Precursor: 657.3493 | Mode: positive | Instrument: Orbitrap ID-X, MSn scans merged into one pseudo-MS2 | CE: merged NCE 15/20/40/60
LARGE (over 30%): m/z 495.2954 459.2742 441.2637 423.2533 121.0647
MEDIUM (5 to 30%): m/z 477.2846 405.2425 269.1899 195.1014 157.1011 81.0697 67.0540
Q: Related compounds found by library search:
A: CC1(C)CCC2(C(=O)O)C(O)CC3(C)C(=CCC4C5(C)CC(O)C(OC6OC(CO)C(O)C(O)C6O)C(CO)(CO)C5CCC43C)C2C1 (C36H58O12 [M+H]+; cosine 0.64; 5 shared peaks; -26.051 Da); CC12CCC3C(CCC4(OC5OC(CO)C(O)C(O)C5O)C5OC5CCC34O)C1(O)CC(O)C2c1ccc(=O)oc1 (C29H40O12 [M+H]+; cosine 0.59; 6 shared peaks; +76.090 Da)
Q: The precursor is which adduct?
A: [M+H]+
Q: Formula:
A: C33H52O13
Q: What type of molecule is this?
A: Steroids and steroid derivatives / Steroidal glycosides
Q: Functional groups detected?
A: ketone; alcohol; glycoside; steroid-type tetracycle
Q: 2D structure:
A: CC(O)(C(=O)C1CC1(CO)COC1OC(CO)C(O)C(O)C1O)C1C(O)CC2C3CC=C4CC(O)CC(O)C4(C)C3C(O)CC21C
